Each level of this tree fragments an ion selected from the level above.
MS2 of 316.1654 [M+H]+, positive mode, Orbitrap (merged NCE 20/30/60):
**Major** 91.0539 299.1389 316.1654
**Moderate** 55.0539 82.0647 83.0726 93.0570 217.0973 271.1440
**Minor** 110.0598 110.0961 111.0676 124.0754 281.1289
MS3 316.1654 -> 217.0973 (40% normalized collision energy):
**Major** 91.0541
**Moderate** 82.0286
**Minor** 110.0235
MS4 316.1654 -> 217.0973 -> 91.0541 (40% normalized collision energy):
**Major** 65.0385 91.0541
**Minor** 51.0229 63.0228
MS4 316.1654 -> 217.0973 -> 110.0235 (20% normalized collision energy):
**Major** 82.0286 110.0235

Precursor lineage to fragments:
C17H22N3O3+ -(C5H9NO)-> C12H13N2O2+ -(C5H6N2O2)-> C7H7+
C17H22N3O3+ -(C5H9NO)-> C12H13N2O2+ -(C7H9N)-> C5H4NO2+
FORMULA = C17H21N3O3
CLASS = Organic acids and derivatives > Carboxylic acids and derivatives > Amino acids, peptides, and analogues
SMILES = NC(=O)C1CCN(C2CC(=O)N(Cc3ccccc3)C2=O)CC1
